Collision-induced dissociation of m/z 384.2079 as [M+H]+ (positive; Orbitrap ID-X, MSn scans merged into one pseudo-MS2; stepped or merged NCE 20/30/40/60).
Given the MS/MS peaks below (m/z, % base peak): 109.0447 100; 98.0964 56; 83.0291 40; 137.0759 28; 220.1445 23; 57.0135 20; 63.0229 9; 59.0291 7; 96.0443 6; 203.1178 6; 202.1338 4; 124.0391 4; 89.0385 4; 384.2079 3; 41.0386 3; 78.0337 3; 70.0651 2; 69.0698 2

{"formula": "C22H26FN3O2", "smiles": "CC(C)(C(=O)N1CCC(CNC(=O)c2ccccn2)CC1)c1ccc(F)cc1"}
